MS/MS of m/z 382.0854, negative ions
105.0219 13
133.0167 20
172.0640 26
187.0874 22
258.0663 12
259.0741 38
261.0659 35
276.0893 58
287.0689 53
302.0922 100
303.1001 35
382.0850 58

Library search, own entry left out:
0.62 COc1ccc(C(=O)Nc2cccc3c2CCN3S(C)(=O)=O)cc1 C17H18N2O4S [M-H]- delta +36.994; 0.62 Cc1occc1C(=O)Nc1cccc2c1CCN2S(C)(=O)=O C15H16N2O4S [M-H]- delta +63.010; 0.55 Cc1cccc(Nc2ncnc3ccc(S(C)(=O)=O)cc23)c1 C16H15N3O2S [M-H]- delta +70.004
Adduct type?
[M-H]-
Monoisotopic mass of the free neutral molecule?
383.0940
Formula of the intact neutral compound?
C19H17N3O4S
2D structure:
COc1cc(C#N)ccc1S(=O)(=O)Nc1ccc2c(c1)cc(C)c(=O)n2C
Compound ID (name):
NI-57
Which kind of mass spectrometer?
Orbitrap ID-X, MSn scans merged into one pseudo-MS2
Which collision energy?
NCE 20/40/45/60 merged
